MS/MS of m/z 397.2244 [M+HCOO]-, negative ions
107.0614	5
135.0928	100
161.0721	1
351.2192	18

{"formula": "C21H28N4O", "groups": "amide, tertiary amine, benzene ring, piperidine, pyrazole", "smiles": "O=C(Cc1n[nH]c2c1CCCC2)NC1CCCN(Cc2ccccc2)C1", "instrument": "Bruker timsTOF Pro 2", "collision_energy": "40 eV", "ccs": "200.2"}
